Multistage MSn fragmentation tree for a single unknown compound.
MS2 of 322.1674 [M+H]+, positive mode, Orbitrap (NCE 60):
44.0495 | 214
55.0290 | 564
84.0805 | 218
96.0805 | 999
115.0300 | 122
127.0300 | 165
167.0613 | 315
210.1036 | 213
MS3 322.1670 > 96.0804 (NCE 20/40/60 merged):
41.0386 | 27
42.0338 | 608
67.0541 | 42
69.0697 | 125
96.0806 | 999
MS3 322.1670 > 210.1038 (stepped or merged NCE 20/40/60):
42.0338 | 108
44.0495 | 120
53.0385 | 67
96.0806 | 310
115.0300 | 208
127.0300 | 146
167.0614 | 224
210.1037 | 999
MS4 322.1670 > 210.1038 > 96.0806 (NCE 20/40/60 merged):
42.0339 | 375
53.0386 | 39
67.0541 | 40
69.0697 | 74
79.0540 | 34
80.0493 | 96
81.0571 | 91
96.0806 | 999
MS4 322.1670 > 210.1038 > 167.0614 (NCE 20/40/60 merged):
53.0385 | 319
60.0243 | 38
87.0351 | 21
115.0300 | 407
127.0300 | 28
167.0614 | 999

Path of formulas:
C15H21FN5O2+ -(C9H11FN4O2)-> C6H10N+
C15H21FN5O2+ -(C5H8N2O)-> C10H13FN3O+ -(C4H3FN2O)-> C6H10N+
C15H21FN5O2+ -(C5H8N2O)-> C10H13FN3O+ -(C2H5N)-> C8H8FN2O+
{"formula": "C15H20FN5O2", "smiles": "CC(C)c1noc(CN2CCC(Oc3ncc(F)cn3)CC2)n1"}
